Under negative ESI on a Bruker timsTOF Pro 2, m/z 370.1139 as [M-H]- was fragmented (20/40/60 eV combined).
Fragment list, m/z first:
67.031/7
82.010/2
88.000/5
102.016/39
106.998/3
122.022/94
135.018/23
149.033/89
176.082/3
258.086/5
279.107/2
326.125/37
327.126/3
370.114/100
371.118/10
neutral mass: 371.1205
precursor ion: C15H15F3N5O3-
neutral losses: CO2 (carbon dioxide) to 326.125
formula: C15H16F3N5O3
smiles: Cn1ncc(C(F)(F)F)c1C(=O)N1CCC(n2cc(C(=O)O)cn2)CC1
name: 1-{1-[1-methyl-4-(trifluoromethyl)-1H-pyrazole-5-carbonyl]piperidin-4-yl}-1H-pyrazole-4-carboxylic acid
